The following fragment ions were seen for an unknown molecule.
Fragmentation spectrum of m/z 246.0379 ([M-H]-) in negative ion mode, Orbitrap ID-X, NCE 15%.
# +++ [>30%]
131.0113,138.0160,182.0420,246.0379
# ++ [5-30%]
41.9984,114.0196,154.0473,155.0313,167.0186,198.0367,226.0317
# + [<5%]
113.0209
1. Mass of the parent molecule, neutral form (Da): 247.0456
2. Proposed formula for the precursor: C10H7F3NO3-
3. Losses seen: FH (hydrogen fluoride) to 226.0317
4. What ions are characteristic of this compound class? 41.9984 = cyanate
5. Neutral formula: C10H8F3NO3
6. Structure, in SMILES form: CC(NC(=O)c1ccc(F)c(F)c1F)C(=O)O
